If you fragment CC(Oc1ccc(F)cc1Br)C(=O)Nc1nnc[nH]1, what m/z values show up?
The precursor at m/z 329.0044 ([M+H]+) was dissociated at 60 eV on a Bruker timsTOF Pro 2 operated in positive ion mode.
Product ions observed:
# Peak m/z	norm. int.
84.044	0.37
85.052	0.20
96.057	0.03
97.052	0.04
109.045	0.16
111.031	0.08
111.067	1.00
138.048	0.10
Collision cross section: 163.6
